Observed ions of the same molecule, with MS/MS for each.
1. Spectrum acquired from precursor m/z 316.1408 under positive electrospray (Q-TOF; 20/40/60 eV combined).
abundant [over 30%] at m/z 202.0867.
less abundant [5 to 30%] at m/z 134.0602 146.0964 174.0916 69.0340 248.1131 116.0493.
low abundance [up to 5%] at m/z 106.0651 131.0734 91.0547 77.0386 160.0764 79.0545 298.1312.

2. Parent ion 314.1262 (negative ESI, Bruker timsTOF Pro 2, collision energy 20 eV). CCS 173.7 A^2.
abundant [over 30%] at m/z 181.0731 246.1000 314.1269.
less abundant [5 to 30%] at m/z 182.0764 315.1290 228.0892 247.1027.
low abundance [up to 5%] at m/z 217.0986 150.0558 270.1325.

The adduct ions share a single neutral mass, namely 315.1335 from 316.1408 as [M+H]+, 315.1335 from 314.1262 as [M-H]-.
Write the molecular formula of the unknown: C15H17N5O3
Major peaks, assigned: from the [M-H]- precursor, 246.1000 C11H12N5O2-, 228.0892 C11H10N5O-, 217.0986 C12H13N2O2-
Structural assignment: CN(C(=O)C1CC1)c1ccccc1C(=O)NCc1n[nH]c(=O)[nH]1
